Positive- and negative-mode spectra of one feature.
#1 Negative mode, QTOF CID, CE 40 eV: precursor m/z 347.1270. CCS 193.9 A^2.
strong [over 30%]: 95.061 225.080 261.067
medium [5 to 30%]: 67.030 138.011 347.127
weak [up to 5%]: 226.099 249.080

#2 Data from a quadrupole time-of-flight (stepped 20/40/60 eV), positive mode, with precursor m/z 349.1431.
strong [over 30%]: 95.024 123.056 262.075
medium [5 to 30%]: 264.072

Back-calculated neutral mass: 348.1343 from 347.1270 as [M-H]-; 348.1358 from 349.1431 as [M+H]+.
- Suggest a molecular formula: C17H21ClN4O2
- Formula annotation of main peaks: from the [M-H]- precursor, 225.080 C11H14ClN2O-; 138.011 C7H5ClN-; 95.061 C5H7N2-; 67.030 C3H3N2-
- What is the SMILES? CCn1cc(C(=O)Nc2ccc(CN3CCOCC3)c(Cl)c2)cn1
